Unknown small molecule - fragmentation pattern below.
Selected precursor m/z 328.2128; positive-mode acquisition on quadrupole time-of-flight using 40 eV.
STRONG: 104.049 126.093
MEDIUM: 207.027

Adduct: [M+NH4]+
Neutral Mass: 310.1794
Formula: C18H22N4O
Groups: amide, tertiary amine, benzene ring, pyrrolidine, pyrazole
Smiles: C1Cc2[nH]ncc2CN1C(=O)c1ccc(CN2CCCC2)cc1
